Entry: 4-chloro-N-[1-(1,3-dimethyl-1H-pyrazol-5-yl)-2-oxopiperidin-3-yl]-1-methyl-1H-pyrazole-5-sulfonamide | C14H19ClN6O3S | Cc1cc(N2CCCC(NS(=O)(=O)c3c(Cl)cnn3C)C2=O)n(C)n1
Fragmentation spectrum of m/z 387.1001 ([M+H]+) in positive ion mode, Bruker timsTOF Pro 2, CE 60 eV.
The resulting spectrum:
95.061:11[C5H7N2+] 96.069:10[C5H8N2+] 109.076:9[C6H9N2+] 110.072:11[C5H8N3+] 113.072:10[C5H9N2O+] 122.072:13[C6H8N3+] 123.093:11[C7H11N2+] 124.088:100[C6H10N3+] 136.087:14[C7H10N3+] 164.119:8[C9H14N3+] 179.130:7
